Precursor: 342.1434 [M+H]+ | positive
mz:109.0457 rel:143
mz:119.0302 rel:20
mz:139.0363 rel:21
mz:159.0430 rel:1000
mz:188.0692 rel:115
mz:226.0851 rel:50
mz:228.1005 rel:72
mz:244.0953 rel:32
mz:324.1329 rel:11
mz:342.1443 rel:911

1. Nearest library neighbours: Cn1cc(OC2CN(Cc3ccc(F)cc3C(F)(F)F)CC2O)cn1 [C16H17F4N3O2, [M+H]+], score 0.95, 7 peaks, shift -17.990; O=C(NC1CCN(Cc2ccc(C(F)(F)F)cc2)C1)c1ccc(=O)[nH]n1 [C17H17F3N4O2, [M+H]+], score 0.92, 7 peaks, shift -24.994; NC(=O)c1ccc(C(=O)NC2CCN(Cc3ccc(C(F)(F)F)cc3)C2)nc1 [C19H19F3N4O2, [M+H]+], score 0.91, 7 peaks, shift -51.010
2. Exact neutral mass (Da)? 341.1351
3. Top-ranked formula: C16H18F3N3O2
4. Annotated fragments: 244.0953 C12H13F3NO+, 228.1005 C12H13F3N+, 188.0692 C9H9F3N+
5. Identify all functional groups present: alcohol, tertiary amine, benzene ring, pyrrolidine, pyrazole, trifluoromethyl
6. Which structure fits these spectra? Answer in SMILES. n1(C)cc(OC2CN(Cc3cccc(C(F)(F)F)c3)CC2O)cn1
7. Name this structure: (3R,4R)-4-[(1-methyl-1H-pyrazol-4-yl)oxy]-1-{[3-(trifluoromethyl)phenyl]methyl}pyrrolidin-3-ol
8. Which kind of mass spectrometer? Bruker timsTOF Pro 2
9. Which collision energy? 20/40/60 eV combined
